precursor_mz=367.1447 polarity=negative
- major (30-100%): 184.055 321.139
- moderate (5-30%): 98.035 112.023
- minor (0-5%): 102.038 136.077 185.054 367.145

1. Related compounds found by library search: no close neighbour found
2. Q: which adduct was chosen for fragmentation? [M+HCOO]-
3. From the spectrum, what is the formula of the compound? C15H22N4O2S
4. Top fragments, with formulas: 321.139 C15H21N4O2S-; 184.055 C7H10N3OS-; 136.077 C8H10NO-; 112.023 C5H6NS-
5. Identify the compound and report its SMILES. CCc1cnc(CNC(=O)NC23CCCCC2NC(=O)C3)s1
6. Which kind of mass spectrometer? Bruker timsTOF Pro 2
7. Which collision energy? stepped 20/40/60 eV
8. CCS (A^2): 190.6
